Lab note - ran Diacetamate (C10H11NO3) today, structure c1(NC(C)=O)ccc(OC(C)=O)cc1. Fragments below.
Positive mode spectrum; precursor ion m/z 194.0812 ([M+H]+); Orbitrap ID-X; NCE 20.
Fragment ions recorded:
[43.018, 2] = C2H3O+;
[110.060, 14] = C6H8NO+;
[152.071, 100] = C8H10NO2+;
[194.081, 12] = C10H12NO3+
